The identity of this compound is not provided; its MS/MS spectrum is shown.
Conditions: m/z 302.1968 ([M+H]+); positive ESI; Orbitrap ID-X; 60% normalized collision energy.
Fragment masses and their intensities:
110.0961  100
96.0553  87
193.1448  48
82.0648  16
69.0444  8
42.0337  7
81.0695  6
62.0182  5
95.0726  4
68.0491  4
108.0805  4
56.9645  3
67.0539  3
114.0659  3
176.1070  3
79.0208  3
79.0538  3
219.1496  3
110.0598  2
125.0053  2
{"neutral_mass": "301.1903", "precursor_ion": "C16H24N5O+", "fragments": "193.1448 C10H17N4+; 110.0961 C7H12N+; 96.0553 C4H6N3+; 95.0726 C6H9N+; 82.0648 C5H8N+; 81.0695 C6H9+; 68.0491 C4H6N+; 42.0337 C2H4N+", "formula": "C16H23N5O", "rdbe": "8", "groups": "tertiary amine; pyridine; piperidine", "smiles": "Cc1cccnc1OCC1CCN(Cc2nncn2C)CC1"}
